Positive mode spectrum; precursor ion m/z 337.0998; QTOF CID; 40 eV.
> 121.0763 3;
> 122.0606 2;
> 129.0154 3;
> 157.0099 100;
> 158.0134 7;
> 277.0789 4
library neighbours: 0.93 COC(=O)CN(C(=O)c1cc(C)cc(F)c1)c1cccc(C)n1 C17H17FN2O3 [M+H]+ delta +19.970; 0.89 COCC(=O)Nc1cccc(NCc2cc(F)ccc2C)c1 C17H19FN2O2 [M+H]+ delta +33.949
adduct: [M+H]+
candidate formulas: C16H14F2N2O4 (+1.1 ppm), C10H16N4O9 (+2.4 ppm), C15H17F4O2P (+6.8 ppm), C8H15F3N4O7 (+9.6 ppm); 95 CHNOPSFCl formulas within 10 ppm
formula: C16H14F2N2O4
smiles: COC(=O)N(C)c1ccc(NC(=O)c2c(F)ccc(O)c2F)cc1
